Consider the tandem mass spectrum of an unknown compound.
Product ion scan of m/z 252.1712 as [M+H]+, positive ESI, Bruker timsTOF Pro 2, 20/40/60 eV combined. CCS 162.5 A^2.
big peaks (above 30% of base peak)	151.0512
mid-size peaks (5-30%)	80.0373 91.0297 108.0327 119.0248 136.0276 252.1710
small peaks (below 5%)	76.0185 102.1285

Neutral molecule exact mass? 251.1634
Any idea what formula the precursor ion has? C13H22N3O2+
Assigned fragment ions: 151.0512 C7H7N2O2+, 136.0276 C6H4N2O2+, 119.0248 C6H3N2O+, 108.0327 C5H4N2O+, 91.0297 C5H3N2+
Assign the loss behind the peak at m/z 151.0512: C6H15N
Molecular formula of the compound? C13H21N3O2
SMILES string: CCC(CC)N(C)C(=O)Nc1ccc(OC)nc1
